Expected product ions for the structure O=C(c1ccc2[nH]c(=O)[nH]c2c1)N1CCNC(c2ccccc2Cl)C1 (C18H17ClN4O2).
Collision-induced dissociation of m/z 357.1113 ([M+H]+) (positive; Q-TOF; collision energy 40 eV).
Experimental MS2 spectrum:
(105.045 4) C6H5N2+
(133.041 22)
(154.044 3) C8H9ClN+
(161.035 100) C8H5N2O2+
(204.078 7) C10H10N3O2+
Ion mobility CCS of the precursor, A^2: 188.3
